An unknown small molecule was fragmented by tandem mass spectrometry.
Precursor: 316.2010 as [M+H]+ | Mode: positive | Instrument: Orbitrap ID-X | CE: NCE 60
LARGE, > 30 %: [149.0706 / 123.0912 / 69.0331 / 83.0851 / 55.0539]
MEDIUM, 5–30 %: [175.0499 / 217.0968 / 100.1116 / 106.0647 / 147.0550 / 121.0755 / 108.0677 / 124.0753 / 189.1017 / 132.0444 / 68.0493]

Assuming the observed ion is [M+H]+, M is 316.2010 - 1.0073 = 315.1937 Da.
Even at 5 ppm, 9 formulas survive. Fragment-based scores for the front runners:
C13H26ClN7 -0.3 ppm, 76%
C11H22FN9O +1.9 ppm, 84%
C18H25N3O2 -3.0 ppm, 100%
C16H24F3N3 +4.7 ppm, 51%
Assigned: C18H25N3O2; ppm error -3.0; rings + double bonds 8.
Explained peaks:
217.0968 C12H13N2O2+, loss of C6H13N
175.0499 C9H7N2O2+, loss of C9H19N
149.0706 C8H9N2O+, loss of C10H17NO
123.0912 C7H11N2+, loss of C11H15NO2
106.0647 C7H8N+, loss of C11H18N2O2
100.1116 C6H14N+, loss of C12H12N2O2
83.0851 C6H11+, loss of C12H15N3O2
69.0331 C4H5O+, loss of C14H21N3O
55.0539 C4H7+, loss of C14H19N3O2
This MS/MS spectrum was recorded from Cc1ccc(NC(=O)NC2CCCCC2)cc1NC(=O)C1CC1, which has the formula C18H25N3O2.
